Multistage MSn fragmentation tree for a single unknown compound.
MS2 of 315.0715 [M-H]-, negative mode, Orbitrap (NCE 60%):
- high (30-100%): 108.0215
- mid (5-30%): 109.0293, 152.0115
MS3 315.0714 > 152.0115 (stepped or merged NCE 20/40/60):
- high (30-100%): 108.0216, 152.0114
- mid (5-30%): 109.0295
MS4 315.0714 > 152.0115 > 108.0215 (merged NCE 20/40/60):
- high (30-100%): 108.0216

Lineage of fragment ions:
C13H15O9- -(C6H11O5)-> C7H4O4- -(CO2)-> C6H4O2-
Molecular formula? C13H16O9
Ontology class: Organooxygen compounds / Carbohydrates and carbohydrate conjugates
Enter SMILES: O=C(O)c1cc(OC2OC(CO)C(O)C(O)C2O)ccc1O
